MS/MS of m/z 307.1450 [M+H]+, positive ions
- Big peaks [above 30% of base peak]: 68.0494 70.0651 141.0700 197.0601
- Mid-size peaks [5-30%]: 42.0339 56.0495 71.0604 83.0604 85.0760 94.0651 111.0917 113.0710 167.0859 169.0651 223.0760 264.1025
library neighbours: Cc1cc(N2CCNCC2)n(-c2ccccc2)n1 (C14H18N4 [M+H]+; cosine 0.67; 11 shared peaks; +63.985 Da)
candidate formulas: C14H21F3N2S (-0.1 ppm), C19H18N2O2 (+2.9 ppm), C16H22ClF3 (+4.9 ppm); 19 CHNOPSFCl formulas within 5 ppm
formula: C19H18N2O2
rdbe: 12
class: Organoheterocyclic compounds > Diazinanes > Piperazines
groups: secondary amine, benzene ring, piperazine
smiles: O=c1cc(N2CCNCC2)oc2c(-c3ccccc3)cccc12
instrument: Orbitrap ID-X
collision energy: NCE 60%
